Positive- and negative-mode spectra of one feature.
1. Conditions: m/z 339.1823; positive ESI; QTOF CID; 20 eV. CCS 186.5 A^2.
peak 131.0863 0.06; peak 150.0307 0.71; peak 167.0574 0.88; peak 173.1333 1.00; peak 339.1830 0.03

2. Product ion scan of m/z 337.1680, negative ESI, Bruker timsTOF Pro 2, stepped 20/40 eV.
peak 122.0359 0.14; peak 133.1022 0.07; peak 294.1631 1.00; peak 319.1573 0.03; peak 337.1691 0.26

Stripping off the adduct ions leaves 338.1750 from 339.1823 as [M+H]+, 338.1753 from 337.1680 as [M-H]-.
{"formula": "C19H22N4O2", "fragments": "from the [M-H]- precursor, 294.1631 C18H20N3O-, 133.1022 C10H13-, 122.0359 C5H4N3O-", "smiles": "CC(C)c1ccc2c(c1)C(NC(=O)c1nccnc1C(N)=O)CCC2"}
